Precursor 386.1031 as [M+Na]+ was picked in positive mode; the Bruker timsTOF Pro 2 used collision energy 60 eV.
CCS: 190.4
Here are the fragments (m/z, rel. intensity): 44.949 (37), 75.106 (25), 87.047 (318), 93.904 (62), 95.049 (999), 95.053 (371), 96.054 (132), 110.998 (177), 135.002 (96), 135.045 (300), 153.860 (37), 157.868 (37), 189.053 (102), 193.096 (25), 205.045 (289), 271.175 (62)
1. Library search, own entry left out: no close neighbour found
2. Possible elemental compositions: C18H21NO5S (-0.5 ppm), C13H20Cl2FN7 (-0.7 ppm), C20H23Cl2NO (-4.9 ppm), C13H25Cl2F2N3S (+6.7 ppm), C16H15F6N3 (-8.6 ppm); 99 CHNOPSFCl formulas within 10 ppm
3. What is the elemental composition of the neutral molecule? C18H21NO5S
4. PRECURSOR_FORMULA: C18H21NNaO5S+
5. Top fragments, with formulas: 135.045 C8H7O2+; 95.049 C6H7O+
6. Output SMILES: COc1ccccc1C(=O)N(Cc1ccc(C)o1)C1CCS(=O)(=O)C1
